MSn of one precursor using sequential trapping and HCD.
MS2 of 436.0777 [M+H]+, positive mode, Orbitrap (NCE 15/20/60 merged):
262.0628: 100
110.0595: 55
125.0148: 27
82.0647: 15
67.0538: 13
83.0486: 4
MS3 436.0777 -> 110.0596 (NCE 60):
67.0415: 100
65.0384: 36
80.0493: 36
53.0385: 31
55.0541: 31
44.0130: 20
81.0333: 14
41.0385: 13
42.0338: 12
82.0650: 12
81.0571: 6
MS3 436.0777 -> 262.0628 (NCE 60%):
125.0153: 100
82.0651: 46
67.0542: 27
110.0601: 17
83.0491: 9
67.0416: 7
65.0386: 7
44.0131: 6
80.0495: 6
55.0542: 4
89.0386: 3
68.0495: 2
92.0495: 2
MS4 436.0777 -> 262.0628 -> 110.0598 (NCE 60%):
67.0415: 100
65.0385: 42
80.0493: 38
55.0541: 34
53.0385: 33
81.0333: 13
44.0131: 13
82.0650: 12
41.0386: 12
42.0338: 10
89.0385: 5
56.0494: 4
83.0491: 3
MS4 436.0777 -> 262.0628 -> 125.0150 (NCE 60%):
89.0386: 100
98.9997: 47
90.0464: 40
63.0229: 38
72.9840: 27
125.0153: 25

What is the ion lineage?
C21H20ClFNO4S+ -(C15H12ClFO3S)-> C6H8NO+
C21H20ClFNO4S+ -(C7H7FO2S)-> C14H13ClNO2+ -(C8H5ClO)-> C6H8NO+
C21H20ClFNO4S+ -(C7H7FO2S)-> C14H13ClNO2+ -(C7H7NO2)-> C7H6Cl+
{"formula": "C21H19ClFNO4S", "smiles": "Cc1cc(S(=O)(=O)C(CNC(=O)Cc2ccc(Cl)cc2)c2ccco2)ccc1F"}
